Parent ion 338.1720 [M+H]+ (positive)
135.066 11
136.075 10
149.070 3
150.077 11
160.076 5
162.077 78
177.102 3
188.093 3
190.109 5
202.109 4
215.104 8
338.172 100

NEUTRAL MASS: 337.1651
CANDIDATE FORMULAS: C13H24FN3O6 (-0.6 ppm), C17H19N7O (-1.1 ppm), C16H29ClFNOS (+1.4 ppm), C15H29FNO2PS (+2.0 ppm); 17 CHNOPSFCl formulas within 5 ppm
FORMULA: C17H19N7O
SMILES: Cc1nnc2ccc(N3CC(Cn4nc5c(cc4=O)CCC5)C3)nn12
INSTRUMENT: Orbitrap ID-X
COLLISION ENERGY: stepped or merged NCE 20/45/60
